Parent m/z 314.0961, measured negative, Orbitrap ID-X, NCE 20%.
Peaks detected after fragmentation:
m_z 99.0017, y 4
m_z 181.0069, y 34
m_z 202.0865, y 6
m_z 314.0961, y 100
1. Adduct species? [M-H]-
2. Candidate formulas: C9H14FN9OS (+2.4 ppm), C16H17N3O2S (-2.4 ppm), C10H16F3N3O5 (-2.6 ppm), C17H18NO3P (+3.0 ppm); 24 CHNOPSFCl formulas within 5 ppm
3. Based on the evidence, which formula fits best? C16H17N3O2S
4. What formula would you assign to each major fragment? 202.0865 C12H12NO2-, 181.0069 C7H5N2O2S-, 99.0017 C3H3N2S-
5. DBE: 10
6. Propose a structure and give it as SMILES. Cc1cc(C)cc(N2CC(C(=O)Nc3nccs3)CC2=O)c1
